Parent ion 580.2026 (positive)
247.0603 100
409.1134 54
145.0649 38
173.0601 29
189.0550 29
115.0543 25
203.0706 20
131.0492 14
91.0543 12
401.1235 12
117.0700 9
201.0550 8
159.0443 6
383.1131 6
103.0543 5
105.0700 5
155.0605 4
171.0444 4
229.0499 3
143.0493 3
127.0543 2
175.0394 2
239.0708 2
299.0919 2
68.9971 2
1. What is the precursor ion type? [M+NH4]+
2. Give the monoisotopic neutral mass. 562.1686
3. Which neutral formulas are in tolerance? C34H27ClF4O (+0.2 ppm), C27H30O13 (+0.2 ppm), C17H34Cl2FN10O2PS (+0.4 ppm); 344 CHNOPSFCl formulas within 5 ppm
4. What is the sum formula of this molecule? C27H30O13
5. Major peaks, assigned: 409.1134 C19H21O10+, 247.0603 C13H11O5+, 189.0550 C11H9O3+, 173.0601 C11H9O2+, 145.0649 C10H9O+
6. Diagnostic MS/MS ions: 91.0543 = benzyl/tropylium
7. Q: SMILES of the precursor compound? COc1cc(C2c3cc4c(c(OC5OC(CO)C(O)C(O)C5O)c3CC3COC(=O)C32)OCO4)cc(OC)c1O
8. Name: alpha-peltatin-beta-D-glucoside
9. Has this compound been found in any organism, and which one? Podophyllum peltatum
10. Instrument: Orbitrap ID-X, MSn scans merged into one pseudo-MS2
11. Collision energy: merged NCE 15/20/40/60
